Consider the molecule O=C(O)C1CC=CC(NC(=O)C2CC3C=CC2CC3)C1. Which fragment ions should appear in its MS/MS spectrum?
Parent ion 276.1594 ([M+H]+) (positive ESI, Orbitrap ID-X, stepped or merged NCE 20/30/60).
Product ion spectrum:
mass = 67.054 72.044 79.054 81.070 97.065 106.065 107.086 109.101 125.060 152.107 258.149 276.160
Abund = 16 5 68 8 6 5 13 9 13 100 10 57
assignment = [C5H7+] [C3H6NO+] [C6H7+] [C6H9+] [C6H9O+] [C7H8N+] [C8H11+] [C8H13+] [C7H9O2+] [C9H14NO+] [C16H20NO2+] [C16H22NO3+]
